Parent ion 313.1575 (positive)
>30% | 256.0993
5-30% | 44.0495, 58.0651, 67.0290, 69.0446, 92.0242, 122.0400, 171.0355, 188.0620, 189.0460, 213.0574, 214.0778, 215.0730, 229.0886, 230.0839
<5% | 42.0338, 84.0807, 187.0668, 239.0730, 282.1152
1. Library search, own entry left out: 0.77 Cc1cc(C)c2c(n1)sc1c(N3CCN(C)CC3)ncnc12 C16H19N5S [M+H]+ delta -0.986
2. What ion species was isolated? [M+H]+
3. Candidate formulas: C16H17FN6 (+1.1 ppm), C13H18F2N6O (-2.5 ppm), C15H21F5O (-3.3 ppm); 18 CHNOPSFCl formulas within 5 ppm
4. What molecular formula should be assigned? C16H17FN6
5. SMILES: CN1CCN(c2nc(N)c(C#N)c(-c3ccc(F)cc3)n2)CC1
6. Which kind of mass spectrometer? Orbitrap ID-X
7. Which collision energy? 60% (normalized)
